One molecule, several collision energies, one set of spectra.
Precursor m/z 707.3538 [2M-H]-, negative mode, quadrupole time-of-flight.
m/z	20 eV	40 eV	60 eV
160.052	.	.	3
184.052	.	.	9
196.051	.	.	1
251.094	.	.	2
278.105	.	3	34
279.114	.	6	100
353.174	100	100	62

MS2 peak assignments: 353.174 C18H21N6O2-; 278.105 C15H12N5O-
Provide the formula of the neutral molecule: C18H22N6O2
Structure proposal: C1CN(C)C(c2ccnn2C)C(CNc2nc3ccccc3c(=O)[nH]2)O1
